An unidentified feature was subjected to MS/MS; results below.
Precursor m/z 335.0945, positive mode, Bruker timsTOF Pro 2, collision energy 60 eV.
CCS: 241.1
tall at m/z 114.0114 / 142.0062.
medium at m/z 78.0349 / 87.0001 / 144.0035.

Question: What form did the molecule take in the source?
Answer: [M+H]+
Question: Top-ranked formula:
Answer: C12H19ClN4O3S
Question: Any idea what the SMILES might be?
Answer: CNS(=O)(=O)NC1CCN(C(=O)c2cc(Cl)cn2C)CC1
Question: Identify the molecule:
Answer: {[1-(4-chloro-1-methyl-1H-pyrrole-2-carbonyl)piperidin-4-yl]sulfamoyl}(methyl)amine
